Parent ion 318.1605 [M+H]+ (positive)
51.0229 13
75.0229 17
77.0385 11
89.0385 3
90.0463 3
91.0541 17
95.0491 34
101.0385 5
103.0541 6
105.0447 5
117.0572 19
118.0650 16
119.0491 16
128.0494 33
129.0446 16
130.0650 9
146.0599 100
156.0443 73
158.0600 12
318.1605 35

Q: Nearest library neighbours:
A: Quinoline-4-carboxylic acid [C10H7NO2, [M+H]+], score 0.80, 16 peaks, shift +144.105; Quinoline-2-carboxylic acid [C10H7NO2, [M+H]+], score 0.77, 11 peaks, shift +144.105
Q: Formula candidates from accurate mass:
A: C9H24FN5O4S (-0.3 ppm), C20H19N3O (+1.3 ppm), C17H20FN3O2 (-2.3 ppm), C10H25F2N5S2 (+4.0 ppm), C10H20FN9S (-4.5 ppm); 15 CHNOPSFCl formulas within 5 ppm
Q: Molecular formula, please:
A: C20H19N3O
Q: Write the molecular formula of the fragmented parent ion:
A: C20H20N3O+
Q: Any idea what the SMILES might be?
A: O=C(c1cncc2ccccc12)N1CCN(c2ccccc2)CC1
Q: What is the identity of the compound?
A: (isoquinolin-4-yl)(4-phenylpiperazin-1-yl)methanone
Q: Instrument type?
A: Orbitrap ID-X, MSn scans merged into one pseudo-MS2
Q: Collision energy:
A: merged NCE 20/40/45/60
